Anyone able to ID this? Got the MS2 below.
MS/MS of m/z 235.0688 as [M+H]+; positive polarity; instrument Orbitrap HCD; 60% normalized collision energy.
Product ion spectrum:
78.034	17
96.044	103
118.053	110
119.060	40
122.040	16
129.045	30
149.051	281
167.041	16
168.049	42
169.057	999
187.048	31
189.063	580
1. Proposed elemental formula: C9H9F3N2O2
2. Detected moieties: carboxylic acid, imidazole, trifluoromethyl
3. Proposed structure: O=C(O)C1CCCn2cc(C(F)(F)F)nc21
